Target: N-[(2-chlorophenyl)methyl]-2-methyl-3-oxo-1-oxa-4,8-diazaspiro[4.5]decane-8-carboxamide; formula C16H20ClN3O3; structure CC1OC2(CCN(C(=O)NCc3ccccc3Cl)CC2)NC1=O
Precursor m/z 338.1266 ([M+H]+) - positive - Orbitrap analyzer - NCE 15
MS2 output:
171.1130 100 "C8H15N2O2+", 154.0863 87 "C8H12NO2+", 82.0651 82 "C5H8N+", 142.0863 54 "C7H12NO2+", 249.0792 47 "C13H14ClN2O+", 338.1263 32 "C16H21ClN3O3+", 70.0651 18 "C4H8N+", 197.0922 14 "C9H13N2O3+", 142.0418 6 "C7H9ClN+", 125.0156 6 "C7H6Cl+", 197.0476 5 "C9H10ClN2O+", 72.0443 5 "C3H6NO+"
